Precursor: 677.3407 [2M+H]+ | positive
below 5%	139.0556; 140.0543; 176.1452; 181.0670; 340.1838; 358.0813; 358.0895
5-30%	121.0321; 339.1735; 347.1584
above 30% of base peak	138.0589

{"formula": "C17H26N2O3S", "fragments": "339.1735 C17H27N2O3S+, 138.0589 C4H12NO2S+, 121.0321 C4H9O2S+", "groups": "sulfone, urea, benzene ring", "smiles": "CS(=O)(=O)CCCNC(=O)NC1CCCC1Cc1ccccc1", "instrument": "Bruker timsTOF Pro 2", "collision_energy": "40 eV", "ccs": "255.8"}
